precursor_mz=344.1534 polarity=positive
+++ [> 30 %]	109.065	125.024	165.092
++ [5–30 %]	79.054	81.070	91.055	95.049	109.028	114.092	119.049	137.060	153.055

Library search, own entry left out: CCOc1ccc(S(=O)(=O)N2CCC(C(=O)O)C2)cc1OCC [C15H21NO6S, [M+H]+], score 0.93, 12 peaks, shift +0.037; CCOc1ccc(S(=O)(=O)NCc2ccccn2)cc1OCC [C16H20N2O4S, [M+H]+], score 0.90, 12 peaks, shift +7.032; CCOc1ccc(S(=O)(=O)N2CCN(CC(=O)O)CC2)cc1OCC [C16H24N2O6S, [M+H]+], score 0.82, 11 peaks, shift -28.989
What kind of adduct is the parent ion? [M+H]+
Monoisotopic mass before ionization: 343.1453
Which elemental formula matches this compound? C16H25NO5S
Please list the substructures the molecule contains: alcohol, sulfonamide, benzene ring, pyrrolidine
Inferred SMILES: CCOc1ccc(S(=O)(=O)N2CC(C)C(CO)C2)cc1OCC
Instrument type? Bruker timsTOF Pro 2
Energy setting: 40 eV
Collision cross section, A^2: 182.4
